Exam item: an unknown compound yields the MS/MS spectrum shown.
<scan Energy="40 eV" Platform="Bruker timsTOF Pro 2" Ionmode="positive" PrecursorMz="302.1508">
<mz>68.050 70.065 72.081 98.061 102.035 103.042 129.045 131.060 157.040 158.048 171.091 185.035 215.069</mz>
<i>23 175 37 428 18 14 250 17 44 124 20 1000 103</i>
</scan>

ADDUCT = [M+H]+
FRAGMENTS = 185.035 C10H5N2O2+; 129.045 C8H5N2+; 98.061 C5H8NO+
FORMULA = C16H19N3O3
GROUPS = ester, urea, benzene ring, indole
SMILES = C=CCN(C)C(=O)Nc1c(C(=O)OCC)[nH]c2ccccc12
NAME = ethyl 3-{[methyl(prop-2-en-1-yl)carbamoyl]amino}-1H-indole-2-carboxylate
